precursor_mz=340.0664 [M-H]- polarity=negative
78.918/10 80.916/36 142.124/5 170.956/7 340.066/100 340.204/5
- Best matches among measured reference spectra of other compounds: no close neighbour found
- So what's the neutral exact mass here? 341.0739
- What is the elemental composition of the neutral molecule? C14H20BrN3O2
- Tentative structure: CC(C)CC1COCCN1C(=O)Nc1ccncc1Br
- Instrument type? Orbitrap ID-X
- Which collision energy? NCE 20%
